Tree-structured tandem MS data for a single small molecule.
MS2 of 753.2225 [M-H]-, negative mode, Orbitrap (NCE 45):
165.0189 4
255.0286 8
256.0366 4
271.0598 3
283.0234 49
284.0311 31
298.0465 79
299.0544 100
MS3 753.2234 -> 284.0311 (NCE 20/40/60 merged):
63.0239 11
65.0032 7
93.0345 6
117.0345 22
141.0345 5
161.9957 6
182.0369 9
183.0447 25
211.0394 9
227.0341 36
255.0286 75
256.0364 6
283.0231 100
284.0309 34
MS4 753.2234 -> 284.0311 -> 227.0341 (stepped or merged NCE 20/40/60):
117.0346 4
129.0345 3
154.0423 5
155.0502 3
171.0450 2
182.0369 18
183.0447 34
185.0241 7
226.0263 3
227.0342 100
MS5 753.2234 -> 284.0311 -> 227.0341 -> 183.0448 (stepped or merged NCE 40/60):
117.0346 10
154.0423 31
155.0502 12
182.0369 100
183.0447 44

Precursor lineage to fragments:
C34H41O19- -(C19H33O13)-> C15H8O6-
Formula	C34H42O19
Class	Flavonoid glycosides
Np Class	Shikimates and Phenylpropanoids / Flavonoids
Smiles	COc1cc(O)c2c(=O)c(OC3OC(COC4OC(C)C(O)C(OC5OC(C)C(O)C(O)C5O)C4O)C(O)C(O)C3O)c(-c3ccc(O)cc3)oc2c1
Name	Catharticin
